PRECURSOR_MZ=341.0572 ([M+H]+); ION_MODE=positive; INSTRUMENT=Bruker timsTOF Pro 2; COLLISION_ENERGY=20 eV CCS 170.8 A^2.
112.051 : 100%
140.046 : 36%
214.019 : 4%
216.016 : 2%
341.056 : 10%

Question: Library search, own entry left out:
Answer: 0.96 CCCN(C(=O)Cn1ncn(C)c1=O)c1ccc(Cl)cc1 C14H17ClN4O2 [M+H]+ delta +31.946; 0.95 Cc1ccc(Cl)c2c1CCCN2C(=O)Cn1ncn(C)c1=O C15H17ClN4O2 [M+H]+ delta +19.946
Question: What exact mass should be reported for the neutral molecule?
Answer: 340.0494
Question: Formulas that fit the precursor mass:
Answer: C11H14ClF5O4 (-0.5 ppm), C14H14Cl2N4O2 (+1.6 ppm), C10H7ClF2N10 (-3.7 ppm), C9H20Cl2FN2O4P (-6.6 ppm); 126 CHNOPSFCl formulas within 10 ppm
Question: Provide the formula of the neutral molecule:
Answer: C14H14Cl2N4O2
Question: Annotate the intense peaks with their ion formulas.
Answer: 214.019 C10H10Cl2N+; 140.046 C5H6N3O2+; 112.051 C4H6N3O+
Question: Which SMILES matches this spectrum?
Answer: Cn1cnn(CC(=O)N2CCCc3ccc(Cl)c(Cl)c32)c1=O
